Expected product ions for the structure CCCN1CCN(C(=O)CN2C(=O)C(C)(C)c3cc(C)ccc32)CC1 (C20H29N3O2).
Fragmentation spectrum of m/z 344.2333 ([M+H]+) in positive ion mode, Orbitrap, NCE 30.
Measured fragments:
- Strong (above 30% of base peak): 129.138 [C7H17N2+] 188.107 [C12H14NO+]
- Medium (5-30%): 216.102 [C13H14NO2+] 344.232 [C20H30N3O2+]
- Weak (below 5%): 160.112 [C11H14N+]
